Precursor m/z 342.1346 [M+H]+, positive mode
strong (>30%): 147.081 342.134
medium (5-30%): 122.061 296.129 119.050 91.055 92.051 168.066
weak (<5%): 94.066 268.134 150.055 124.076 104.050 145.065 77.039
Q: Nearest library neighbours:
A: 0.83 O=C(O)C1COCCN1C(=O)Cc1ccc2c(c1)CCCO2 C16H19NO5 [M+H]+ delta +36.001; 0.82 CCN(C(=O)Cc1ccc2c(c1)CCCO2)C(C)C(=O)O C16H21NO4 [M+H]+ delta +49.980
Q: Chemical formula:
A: C19H19NO5
Q: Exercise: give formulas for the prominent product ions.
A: 296.129 C18H18NO3+; 147.081 C10H11O+; 122.061 C7H8NO+; 119.050 C8H7O+; 91.055 C7H7+
Q: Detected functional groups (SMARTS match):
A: carboxylic acid, amide, benzene ring
Q: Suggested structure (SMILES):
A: O=C(O)COc1cccc(NC(=O)Cc2ccc3c(c2)CCCO3)c1
Q: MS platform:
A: Bruker timsTOF Pro 2
Q: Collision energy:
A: stepped 20/40/60 eV
Q: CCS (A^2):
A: 185.1
